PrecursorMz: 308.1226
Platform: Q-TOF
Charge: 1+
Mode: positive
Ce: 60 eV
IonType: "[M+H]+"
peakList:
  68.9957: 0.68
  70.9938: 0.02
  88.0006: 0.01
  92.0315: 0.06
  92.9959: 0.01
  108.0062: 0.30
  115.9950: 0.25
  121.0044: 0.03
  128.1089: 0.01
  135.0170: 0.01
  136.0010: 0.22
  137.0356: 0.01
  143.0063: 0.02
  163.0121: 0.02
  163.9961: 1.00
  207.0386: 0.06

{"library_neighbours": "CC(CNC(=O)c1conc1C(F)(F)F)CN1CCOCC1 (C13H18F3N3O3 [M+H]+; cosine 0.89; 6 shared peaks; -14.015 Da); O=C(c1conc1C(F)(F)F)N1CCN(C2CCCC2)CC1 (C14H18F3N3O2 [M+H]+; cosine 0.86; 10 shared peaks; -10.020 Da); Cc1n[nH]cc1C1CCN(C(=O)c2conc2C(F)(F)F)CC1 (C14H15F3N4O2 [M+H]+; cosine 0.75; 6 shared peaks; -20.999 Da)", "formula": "C12H16F3N3O3", "precursor_ion": "C12H17F3N3O3+", "smiles": "CC1COCCN1CCNC(=O)c1conc1C(F)(F)F"}
